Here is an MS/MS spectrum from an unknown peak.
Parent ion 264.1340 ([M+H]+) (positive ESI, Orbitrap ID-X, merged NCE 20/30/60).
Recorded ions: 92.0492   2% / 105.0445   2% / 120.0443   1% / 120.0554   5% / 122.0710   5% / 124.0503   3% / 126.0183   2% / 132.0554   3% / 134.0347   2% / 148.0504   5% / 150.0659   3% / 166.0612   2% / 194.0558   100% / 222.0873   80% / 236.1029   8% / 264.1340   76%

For [M+H]+ the neutral molecule weighs 264.1340 - 1.0073 = 263.1267.
Considering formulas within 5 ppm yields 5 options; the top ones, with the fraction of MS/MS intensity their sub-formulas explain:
C11H19F2N3S -0.2 ppm, 88%
C13H17N3O3 -1.0 ppm, 100%
C8H18ClN7O +2.2 ppm, 1%
C7H18N7O2P +2.9 ppm, 5%
Under C13H17N3O3, m/z 148.0504 reads as C7H6N3O+; under C11H19F2N3S it has no valid formula.
Highest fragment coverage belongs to C13H17N3O3, which deviates by -1.0 ppm and has RDBE 7.
Major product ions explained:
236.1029 C11H14N3O3+, loss of ethylene (C2H4)
222.0873 C10H12N3O3+, loss of propene (C3H6)
194.0558 C8H8N3O3+, loss of C5H10
148.0504 C7H6N3O+, loss of C6H12O2
120.0554 C6H6N3+, loss of C7H12O3
Candidate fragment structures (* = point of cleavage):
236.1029 *OC(=O)c1cc(=O)[nH]c2c1c(C)nn2C(C)C
222.0873 *n1nc(C)c2c(C(=O)OCC)cc(=O)[nH]c21
194.0558 *OC(=O)c1cc(=O)[nH]c2c1c(C)nn2*
148.0504 *c1cc(=O)[nH]c2c1c(C)nn2*
So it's CCOC(=O)c1cc(=O)[nH]c2c1c(C)nn2C(C)C, which fits C13H17N3O3.
